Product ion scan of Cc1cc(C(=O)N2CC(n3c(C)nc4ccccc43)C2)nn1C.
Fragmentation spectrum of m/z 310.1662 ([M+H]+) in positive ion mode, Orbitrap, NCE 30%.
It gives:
SMALL (below 5%): 159.0915 [C10H11N2+]
MEDIUM (5-30%): 178.0974 [C9H12N3O+], 310.1660 [C17H20N5O+]
LARGE (above 30% of base peak): 123.0551 [C6H7N2O+], 141.0656
